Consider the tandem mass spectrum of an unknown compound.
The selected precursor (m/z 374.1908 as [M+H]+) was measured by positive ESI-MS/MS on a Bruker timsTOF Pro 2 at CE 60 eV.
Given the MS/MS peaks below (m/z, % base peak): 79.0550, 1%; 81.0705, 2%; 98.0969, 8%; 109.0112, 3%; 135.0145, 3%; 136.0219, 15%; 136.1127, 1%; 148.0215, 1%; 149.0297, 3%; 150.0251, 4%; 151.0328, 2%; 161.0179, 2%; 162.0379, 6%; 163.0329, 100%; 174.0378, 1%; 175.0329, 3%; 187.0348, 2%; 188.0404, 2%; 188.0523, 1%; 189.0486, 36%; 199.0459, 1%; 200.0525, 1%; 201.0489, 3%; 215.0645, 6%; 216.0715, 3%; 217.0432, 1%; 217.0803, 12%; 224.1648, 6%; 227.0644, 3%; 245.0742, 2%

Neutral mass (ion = [M+H]+): 374.1908 - 1.0073 = 373.1835 Da.
Neutral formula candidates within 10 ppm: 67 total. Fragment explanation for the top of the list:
C14H26F3N3O5 +2.9 ppm, 77%
C20H27N3O2S +3.0 ppm, 92%
C12H23N9O5 +3.5 ppm, 80%
C19H29ClFNO3 +4.1 ppm, 74%
C15H28ClN7S +5.3 ppm, 64%
The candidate C20H27N3O2S wins on explained fragment intensity; error +3.0 ppm, RDBE 9.
Sub-formulas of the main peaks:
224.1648 C13H22NO2+, loss of C7H6N2S
217.0803 C12H13N2S+, loss of C8H15NO2
215.0645 C12H11N2S+, loss of C8H17NO2
189.0486 C10H9N2S+, loss of C10H19NO2
163.0329 C8H7N2S+, loss of C12H21NO2
136.0219 C7H6NS+, loss of C13H22N2O2
98.0969 C6H12N+, loss of C14H16N2O2S
Verdict: 2-{4-[4-(methoxymethyl)piperidine-1-carbonyl]piperidin-1-yl}-1,3-benzothiazole, formula C20H27N3O2S, SMILES COCC1CCN(C(=O)C2CCN(c3nc4ccccc4s3)CC2)CC1.
Isomers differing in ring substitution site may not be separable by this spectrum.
